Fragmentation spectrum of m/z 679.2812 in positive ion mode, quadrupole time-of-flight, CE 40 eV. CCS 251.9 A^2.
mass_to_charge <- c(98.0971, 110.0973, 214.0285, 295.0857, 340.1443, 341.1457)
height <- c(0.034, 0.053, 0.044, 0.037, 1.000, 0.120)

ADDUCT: [2M+H]+
NEUTRAL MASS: 339.1365
FORMULA: C14H21N5O3S
FRAGMENTS: 110.0973 C7H12N+, 98.0971 C6H12N+
SMILES: c1(C(=O)N2CC3C(C2)C3N(C)C)cc2n(n1)CCN(C)S2(=O)=O
